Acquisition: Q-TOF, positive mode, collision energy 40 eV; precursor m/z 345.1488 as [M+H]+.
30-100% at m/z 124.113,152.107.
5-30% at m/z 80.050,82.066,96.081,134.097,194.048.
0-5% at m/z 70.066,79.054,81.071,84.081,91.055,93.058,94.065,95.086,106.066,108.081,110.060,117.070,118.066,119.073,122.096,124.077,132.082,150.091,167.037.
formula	C18H21ClN4O
smiles	O=C(Nc1cccc(Cl)c1-n1cccn1)C1CCN(C2CC2)CC1
